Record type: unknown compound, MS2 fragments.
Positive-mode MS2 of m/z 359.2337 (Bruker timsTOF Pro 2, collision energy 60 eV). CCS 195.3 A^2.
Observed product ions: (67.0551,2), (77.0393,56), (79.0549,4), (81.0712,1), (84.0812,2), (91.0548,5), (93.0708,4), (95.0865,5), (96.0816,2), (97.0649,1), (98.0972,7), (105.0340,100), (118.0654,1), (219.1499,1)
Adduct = [M+H]+
Neutral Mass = 358.2256
Precursor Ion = C21H31N2O3+
Fragments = 105.0340 C7H5O+, 98.0972 C6H12N+, 95.0865 C7H11+, 93.0708 C7H9+, 91.0548 C7H7+, 79.0549 C6H7+, 77.0393 C6H5+
Diagnostic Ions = 105.0340 = benzoyl, 77.0393 = phenyl
Formula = C21H30N2O3
Rdbe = 8
Groups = amide; benzene ring; piperidine
Name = N-({1-[3-(oxan-4-yl)propanoyl]piperidin-3-yl}methyl)benzamide
Smiles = O=C(NCC1CCCN(C(=O)CCC2CCOCC2)C1)c1ccccc1
